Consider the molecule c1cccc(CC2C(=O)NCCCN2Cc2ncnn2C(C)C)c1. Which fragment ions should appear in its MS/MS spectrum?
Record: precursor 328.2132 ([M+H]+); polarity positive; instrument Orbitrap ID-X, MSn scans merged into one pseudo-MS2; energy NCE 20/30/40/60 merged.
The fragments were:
| m/z | rel. int. | ion |
|---|---|---|
| 125.0820 | 100 | C5H9N4+ |
| 189.1385 | 84 | C12H17N2+ |
| 167.1290 | 70 | C8H15N4+ |
| 100.0504 | 49 |  |
| 105.0697 | 46 | C8H9+ |
| 300.2180 | 39 | C17H26N5+ |
| 146.0962 | 31 | C10H12N+ |
| 70.0398 | 23 | C2H4N3+ |
